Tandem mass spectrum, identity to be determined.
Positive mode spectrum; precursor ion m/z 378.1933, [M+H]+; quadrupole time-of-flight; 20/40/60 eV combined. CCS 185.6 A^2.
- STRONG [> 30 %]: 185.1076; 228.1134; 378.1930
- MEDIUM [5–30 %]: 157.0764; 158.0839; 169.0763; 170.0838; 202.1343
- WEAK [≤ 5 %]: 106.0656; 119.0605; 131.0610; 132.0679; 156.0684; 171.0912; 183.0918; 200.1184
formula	C21H23N5O2
name	4-(1H-1,3-benzodiazol-2-yl)-N-[(4-carbamoylphenyl)methyl]piperidine-1-carboxamide
smiles	NC(=O)c1ccc(CNC(=O)N2CCC(c3nc4ccccc4[nH]3)CC2)cc1
